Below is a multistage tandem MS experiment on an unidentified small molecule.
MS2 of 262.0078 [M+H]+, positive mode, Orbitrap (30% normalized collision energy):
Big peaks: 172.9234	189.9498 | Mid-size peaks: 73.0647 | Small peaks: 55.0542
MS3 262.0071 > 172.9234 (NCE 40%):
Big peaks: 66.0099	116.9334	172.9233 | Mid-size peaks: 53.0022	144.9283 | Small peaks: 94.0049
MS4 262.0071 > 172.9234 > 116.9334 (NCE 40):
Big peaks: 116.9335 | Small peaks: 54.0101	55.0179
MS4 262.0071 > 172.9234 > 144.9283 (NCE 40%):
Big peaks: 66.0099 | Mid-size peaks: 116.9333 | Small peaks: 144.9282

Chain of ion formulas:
C9H13BrNO3+ -(C4H11NO)-> C5H2BrO2+ -(C2O2)-> C3H2Br+
C9H13BrNO3+ -(C4H11NO)-> C5H2BrO2+ -(CO)-> C4H2BrO+
Give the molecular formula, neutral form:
C9H12BrNO3
Compound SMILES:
CC(C)(CO)NC(=O)c1ccc(Br)o1
